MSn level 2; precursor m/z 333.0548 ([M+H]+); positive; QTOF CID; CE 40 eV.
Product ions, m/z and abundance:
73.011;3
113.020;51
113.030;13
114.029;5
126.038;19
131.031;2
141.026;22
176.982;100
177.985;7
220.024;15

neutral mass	332.0465
precursor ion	C13H15F2N2O2S2+
formula	C13H14F2N2O2S2
rdbe	7
smiles	Cc1cnc(CCN(C)S(=O)(=O)c2ccc(F)c(F)c2)s1
